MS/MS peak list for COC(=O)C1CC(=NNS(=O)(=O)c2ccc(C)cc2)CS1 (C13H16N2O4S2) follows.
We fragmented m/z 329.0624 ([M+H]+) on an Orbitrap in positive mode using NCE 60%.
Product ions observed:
159.034[12.6] "C6H9NO2S+"
139.021[12.2] "C7H7OS+"
130.032[6.3] "C5H8NOS+"
126.054[33.6] "C6H8NO2+"
126.000[3.7] "C5H4NOS+"
119.060[13.1]
114.000[4.3] "C4H4NOS+"
113.016[29.4] "C4H5N2S+"
111.044[5.9] "C6H7O2+"
109.064[10.0]
103.021[100.0] "C4H7OS+"
100.021[61.4] "C4H6NS+"
99.013[8.7] "C4H5NS+"
98.005[13.0] "C4H4NS+"
91.054[28.1] "C7H7+"
85.010[36.5] "C4H5S+"
59.049[14.1] "C3H7O+"
57.033[3.7] "C3H5O+"
45.033[12.6] "C2H5O+"
44.979[18.9] "CHS+"
